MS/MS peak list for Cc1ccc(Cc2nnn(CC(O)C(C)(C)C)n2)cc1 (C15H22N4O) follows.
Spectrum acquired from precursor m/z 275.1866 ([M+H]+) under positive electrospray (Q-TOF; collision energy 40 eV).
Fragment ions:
- > 30 %: 105.071 [C8H9+]
- 5–30 %: 175.099 [C9H11N4+], 83.086 [C6H11+]
- ≤ 5 %: 77.039 [C6H5+], 79.055 [C6H7+], 101.097 [C6H13O+], 103.055 [C8H7+], 132.081
